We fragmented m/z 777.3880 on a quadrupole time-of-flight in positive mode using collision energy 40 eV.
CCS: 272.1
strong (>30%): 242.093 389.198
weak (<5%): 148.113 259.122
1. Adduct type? [2M+H]+
2. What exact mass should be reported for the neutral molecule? 388.1899
3. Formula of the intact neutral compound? C23H24N4O2
4. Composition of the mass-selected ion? C46H49N8O4+
5. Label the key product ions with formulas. 389.198 C23H25N4O2+; 242.093 C13H12N3O2+
6. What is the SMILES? Cc1nc(-c2cccnc2)[nH]c(=O)c1CCC(=O)NC1(C)Cc2ccccc2C1
